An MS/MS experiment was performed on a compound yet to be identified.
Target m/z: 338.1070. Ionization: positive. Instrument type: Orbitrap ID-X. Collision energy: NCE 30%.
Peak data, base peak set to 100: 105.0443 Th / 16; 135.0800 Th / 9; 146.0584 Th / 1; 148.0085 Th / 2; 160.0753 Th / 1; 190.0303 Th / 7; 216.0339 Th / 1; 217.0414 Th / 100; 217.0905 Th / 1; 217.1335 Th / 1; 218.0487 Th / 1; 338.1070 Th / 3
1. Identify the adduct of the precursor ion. [M+H]+
2. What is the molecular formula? C17H15N5OS
3. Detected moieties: benzene ring, pyridine
4. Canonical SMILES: Cc1cccc(C)c1OCc1nn2c(-c3ccccn3)nnc2s1
